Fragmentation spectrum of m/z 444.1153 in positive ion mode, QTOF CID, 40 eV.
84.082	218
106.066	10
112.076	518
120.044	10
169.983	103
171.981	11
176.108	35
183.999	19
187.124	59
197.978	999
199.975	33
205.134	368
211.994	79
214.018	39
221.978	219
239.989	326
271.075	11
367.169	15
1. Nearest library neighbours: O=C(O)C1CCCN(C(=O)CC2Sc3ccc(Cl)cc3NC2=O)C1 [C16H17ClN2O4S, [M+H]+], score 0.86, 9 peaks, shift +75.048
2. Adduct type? [M+H]+
3. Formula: C22H22ClN3O3S
4. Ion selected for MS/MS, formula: C22H23ClN3O3S+
5. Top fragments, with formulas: 205.134 C12H17N2O+; 197.978 C8H5ClNOS+; 112.076 C6H10NO+
6. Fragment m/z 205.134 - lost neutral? C10H6ClNO2S
7. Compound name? 1-[2-(6-chloro-3-oxo-3,4-dihydro-2H-1,4-benzothiazin-2-yl)acetyl]-N-phenylpiperidine-3-carboxamide
8. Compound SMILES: O=C(Nc1ccccc1)C1CCCN(C(=O)CC2Sc3ccc(Cl)cc3NC2=O)C1
